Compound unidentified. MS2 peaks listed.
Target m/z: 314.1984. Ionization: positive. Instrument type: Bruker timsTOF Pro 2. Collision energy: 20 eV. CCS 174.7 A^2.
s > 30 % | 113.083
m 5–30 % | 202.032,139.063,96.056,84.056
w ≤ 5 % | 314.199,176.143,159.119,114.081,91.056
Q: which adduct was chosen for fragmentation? [M+H]+. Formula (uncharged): C17H23N5O. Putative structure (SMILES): Cn1ncnc1CNC(=O)NCC1(Cc2ccccc2)CCC1.
